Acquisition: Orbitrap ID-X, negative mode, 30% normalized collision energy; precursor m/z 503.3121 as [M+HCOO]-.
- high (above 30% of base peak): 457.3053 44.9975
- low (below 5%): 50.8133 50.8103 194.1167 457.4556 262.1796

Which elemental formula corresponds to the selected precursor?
C28H43N2O6-
Formula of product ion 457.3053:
C27H41N2O4-
Assigned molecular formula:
C27H42N2O4
Annotation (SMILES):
CC12CCC(C(=O)NCCCCCNC(=O)C34CCC(C)(C(=O)C3)C4(C)C)(CC1=O)C2(C)C
